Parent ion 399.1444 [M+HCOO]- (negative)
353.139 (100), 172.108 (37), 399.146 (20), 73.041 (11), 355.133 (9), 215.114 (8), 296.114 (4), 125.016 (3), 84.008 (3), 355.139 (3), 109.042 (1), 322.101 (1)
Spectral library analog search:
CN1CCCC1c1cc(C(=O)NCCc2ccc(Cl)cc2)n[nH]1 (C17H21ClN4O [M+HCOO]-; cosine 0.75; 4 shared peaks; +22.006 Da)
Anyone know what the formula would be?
C16H23ClN4O3
Formula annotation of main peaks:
353.139 C16H22ClN4O3-; 296.114 C14H19ClN3O2-; 215.114 C8H15N4O3-; 172.108 C7H14N3O2-; 73.041 C2H5N2O-
Which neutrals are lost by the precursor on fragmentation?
CH2O2 (formic acid from the adduct) to 353.139
Any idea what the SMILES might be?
CNC(=O)NCC1CN(C(=O)NCCc2cccc(Cl)c2)CCO1
Substance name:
N-[2-(3-chlorophenyl)ethyl]-2-{[(methylcarbamoyl)amino]methyl}morpholine-4-carboxamide
Instrument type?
Bruker timsTOF Pro 2
Which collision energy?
20/40/60 eV combined
CCS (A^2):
192.1
